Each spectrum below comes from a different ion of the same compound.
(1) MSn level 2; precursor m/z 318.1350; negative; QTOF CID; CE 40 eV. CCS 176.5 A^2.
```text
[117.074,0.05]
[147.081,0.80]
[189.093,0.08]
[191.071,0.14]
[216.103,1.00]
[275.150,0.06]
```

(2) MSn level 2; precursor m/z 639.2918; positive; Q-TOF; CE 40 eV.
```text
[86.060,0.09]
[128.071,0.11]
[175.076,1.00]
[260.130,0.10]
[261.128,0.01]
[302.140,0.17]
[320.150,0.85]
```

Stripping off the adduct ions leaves 319.1423 from 318.1350 as [M-H]-; 319.1423 from 639.2918 as [2M+H]+.
{"formula": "C17H21NO5", "fragments": "from the [M-H]- precursor, 216.103 C13H14NO2-; 191.071 C11H11O3-; 189.093 C12H13O2-; 147.081 C10H11O-; 117.074 C9H9-", "smiles": "O=C(O)CC1COCCN1C(=O)c1cccc(C2CCOC2)c1"}
